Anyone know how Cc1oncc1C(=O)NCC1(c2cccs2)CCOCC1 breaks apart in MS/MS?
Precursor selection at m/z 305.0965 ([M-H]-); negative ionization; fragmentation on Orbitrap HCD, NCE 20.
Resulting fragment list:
HIGH	305.096 [C15H17N2O3S-]
MID	82.029 [C4H4NO-]
LOW	138.043 [C6H6N2O2-]
